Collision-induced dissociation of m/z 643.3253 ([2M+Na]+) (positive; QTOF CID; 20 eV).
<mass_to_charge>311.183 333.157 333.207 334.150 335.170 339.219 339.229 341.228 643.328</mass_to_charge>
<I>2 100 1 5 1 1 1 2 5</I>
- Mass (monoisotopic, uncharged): 310.1681
- Provide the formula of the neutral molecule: C19H22N2O2
